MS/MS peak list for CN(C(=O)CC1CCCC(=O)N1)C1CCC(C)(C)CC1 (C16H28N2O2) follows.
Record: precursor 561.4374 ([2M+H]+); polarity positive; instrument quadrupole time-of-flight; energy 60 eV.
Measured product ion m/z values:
{69.0703, 5%} <C5H9+>
{74.0601, 12%} <C3H8NO+>
{98.0604, 57%} <C5H8NO+>
{111.1175, 5%} <C8H15+>
{140.0703, 17%} <C7H10NO2+>
{142.1591, 27%} <C9H20N+>
{153.1020, 3%} <C8H13N2O+>
{154.0867, 3%} <C8H12NO2+>
{171.1133, 100%} <C8H15N2O2+>
{184.1701, 24%} <C11H22NO+>
{281.2233, 62%} <C16H29N2O2+>
